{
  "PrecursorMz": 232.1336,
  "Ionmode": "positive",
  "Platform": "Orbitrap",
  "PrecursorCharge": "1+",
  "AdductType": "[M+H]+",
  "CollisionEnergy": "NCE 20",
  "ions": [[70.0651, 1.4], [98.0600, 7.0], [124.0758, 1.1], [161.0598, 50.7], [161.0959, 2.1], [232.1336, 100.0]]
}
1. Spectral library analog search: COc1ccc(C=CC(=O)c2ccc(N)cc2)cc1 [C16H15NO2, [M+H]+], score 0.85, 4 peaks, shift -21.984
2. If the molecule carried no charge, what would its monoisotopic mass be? 231.1259
3. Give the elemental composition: C14H17NO2
4. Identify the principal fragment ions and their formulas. 161.0598 C10H9O2+; 98.0600 C5H8NO+
5. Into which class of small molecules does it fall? Phenylpropanoids and polyketides > Cinnamic acids and derivatives
6. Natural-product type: Alkaloids / Lysine alkaloids
7. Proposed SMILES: COc1ccc(C=CC(=O)N2CCCC2)cc1
8. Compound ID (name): Piperlotine A
9. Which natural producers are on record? Piper sarmentosum, Piper lolot
